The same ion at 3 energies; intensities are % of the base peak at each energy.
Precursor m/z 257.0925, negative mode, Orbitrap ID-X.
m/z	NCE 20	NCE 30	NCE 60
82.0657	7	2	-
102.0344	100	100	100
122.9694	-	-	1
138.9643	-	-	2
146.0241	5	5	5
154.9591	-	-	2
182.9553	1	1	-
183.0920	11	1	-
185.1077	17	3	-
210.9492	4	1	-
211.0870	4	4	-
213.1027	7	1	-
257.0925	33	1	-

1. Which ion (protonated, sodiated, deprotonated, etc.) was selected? [M-H]-
2. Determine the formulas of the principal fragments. 185.1077 C12H13N2-, 183.0920 C12H11N2-, 102.0344 C7H4N-
3. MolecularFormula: C14H14N2O3
4. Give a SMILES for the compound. N#Cc1ccc(C(=O)N2CCCCC2C(=O)O)cc1
